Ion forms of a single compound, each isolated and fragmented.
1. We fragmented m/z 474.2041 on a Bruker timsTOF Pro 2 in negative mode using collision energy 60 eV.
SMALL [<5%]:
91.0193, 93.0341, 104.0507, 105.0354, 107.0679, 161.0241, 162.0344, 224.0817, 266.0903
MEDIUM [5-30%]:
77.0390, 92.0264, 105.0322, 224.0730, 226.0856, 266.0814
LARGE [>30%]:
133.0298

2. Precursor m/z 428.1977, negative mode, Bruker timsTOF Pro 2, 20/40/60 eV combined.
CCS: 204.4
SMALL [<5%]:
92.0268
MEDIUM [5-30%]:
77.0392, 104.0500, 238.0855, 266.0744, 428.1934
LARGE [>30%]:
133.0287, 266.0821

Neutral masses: 429.2059 from 474.2041 as [M+HCOO]-, 429.2050 from 428.1977 as [M-H]-.
{"formula": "C26H27N3O3", "fragments": "from the [M+HCOO]- precursor, 266.0814 C16H12NO3-; 226.0856 C14H12NO2-; 224.0730 C14H10NO2-; 133.0298 C8H5O2-; 77.0390 C6H5-", "smiles": "c1c(OCC(=O)N2CCN(c3ccccc3)CC2)cccc1C(=O)NCc1ccccc1", "name": "N-benzyl-3-[2-oxo-2-(4-phenylpiperazin-1-yl)ethoxy]benzamide"}
